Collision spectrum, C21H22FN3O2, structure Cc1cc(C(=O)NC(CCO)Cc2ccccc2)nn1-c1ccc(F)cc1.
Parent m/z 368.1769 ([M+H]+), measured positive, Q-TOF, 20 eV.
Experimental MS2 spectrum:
|| mass/charge || int || Annotation ||
|| 368.178 || 1000 || C21H23FN3O2+ ||
|| 203.062 || 883 || C11H8FN2O+ ||
|| 220.088 || 663 || C11H11FN3O+ ||
|| 350.167 || 339 || C21H21FN3O+ ||
|| 131.086 || 264 || C10H11+ ||
|| 148.113 || 104 || C10H14N+ ||
|| 221.086 || 103 ||  ||
|| 202.078 || 44 || C11H9FN3+ ||
|| 322.136 || 30 || C19H17FN3O+ ||
CCS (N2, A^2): 189.7
